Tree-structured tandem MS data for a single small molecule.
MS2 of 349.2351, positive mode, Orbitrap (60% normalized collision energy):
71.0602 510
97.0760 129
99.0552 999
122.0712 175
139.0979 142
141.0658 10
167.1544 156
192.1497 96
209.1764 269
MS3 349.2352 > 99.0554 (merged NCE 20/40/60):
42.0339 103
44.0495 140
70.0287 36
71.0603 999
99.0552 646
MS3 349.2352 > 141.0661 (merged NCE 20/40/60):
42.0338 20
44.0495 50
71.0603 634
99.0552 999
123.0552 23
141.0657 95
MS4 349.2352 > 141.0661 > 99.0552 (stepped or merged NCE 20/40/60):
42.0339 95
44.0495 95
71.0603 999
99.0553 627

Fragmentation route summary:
C17H29N6O2+ -(C13H22N4O)-> C4H7N2O+
C17H29N6O2+ -(C11H20N4)-> C6H9N2O2+ -(C2H2O)-> C4H7N2O+
1. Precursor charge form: [M+H]+
2. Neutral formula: C17H28N6O2
3. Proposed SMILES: CCCCCn1nc(C)c(C=NNC(=O)CC2NCCNC2=O)c1C
